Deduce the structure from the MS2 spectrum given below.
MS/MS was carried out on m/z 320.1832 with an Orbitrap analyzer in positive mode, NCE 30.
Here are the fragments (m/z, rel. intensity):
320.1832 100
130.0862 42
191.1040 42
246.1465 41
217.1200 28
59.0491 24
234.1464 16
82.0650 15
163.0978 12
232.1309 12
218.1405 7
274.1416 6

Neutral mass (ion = [M+H]+): 320.1832 - 1.0073 = 319.1759 Da.
Mass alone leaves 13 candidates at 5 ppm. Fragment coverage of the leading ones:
C16H24F3NO2 0.0 ppm, 92%
C14H21N7O2 +0.8 ppm, 100%
C13H25N3O6 +5.0 ppm, 64%
Top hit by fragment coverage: C14H21N7O2 [+0.8 ppm, RDBE 8]
Interpretation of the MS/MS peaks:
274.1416 C12H16N7O+, loss of ethanol (C2H6O)
246.1465 C11H16N7+, loss of C3H6O2
234.1464 C10H16N7+, loss of C4H6O2
232.1309 C10H14N7+, loss of C4H8O2
217.1200 C10H13N6+, loss of C4H9NO2
191.1040 C8H11N6+, loss of C6H11NO2
130.0862 C6H12NO2+, loss of C8H10N6
82.0650 C5H8N+, loss of C9H14N6O2
59.0491 C3H7O+, loss of C11H15N7O
Matched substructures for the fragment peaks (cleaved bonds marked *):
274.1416 *CC(=O)N1CCN(c2ncnc3c2nnn3CC)CC1
234.1464 *N1CCN(c2ncnc3c2nnn3CC)CC1
232.1309 *N1CCN(c2ncnc3c2nnn3CC)CC1
217.1200 *CCN(CC*)c1ncnc2c1nnn2CC
These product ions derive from CCOCC(=O)N1CCN(c2ncnc3c2nnn3CC)CC1, molecular formula C14H21N7O2.
